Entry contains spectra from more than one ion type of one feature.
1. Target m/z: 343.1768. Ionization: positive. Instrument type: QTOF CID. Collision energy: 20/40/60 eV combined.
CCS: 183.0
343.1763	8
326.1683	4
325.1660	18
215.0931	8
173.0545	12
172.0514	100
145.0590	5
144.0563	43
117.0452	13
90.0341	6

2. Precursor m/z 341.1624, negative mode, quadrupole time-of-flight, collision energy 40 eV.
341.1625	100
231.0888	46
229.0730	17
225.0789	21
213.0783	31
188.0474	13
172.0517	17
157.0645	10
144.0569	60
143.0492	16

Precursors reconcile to 342.1695 from 343.1768 as [M+H]+; 342.1697 from 341.1624 as [M-H]-.
FORMULA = C18H22N4O3
FRAGMENTS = from the [M-H]- precursor, 231.0888 C11H11N4O2-, 229.0730 C11H9N4O2-, 225.0789 C12H9N4O-, 213.0783 C11H9N4O-, 144.0569 C8H6N3-
SMILES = O=C(c1ccc(-c2ncn[nH]2)cc1)N1CCOCC1C1CCCC1O
NAME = 2-{4-[4-(1H-1,2,4-triazol-5-yl)benzoyl]morpholin-3-yl}cyclopentan-1-ol
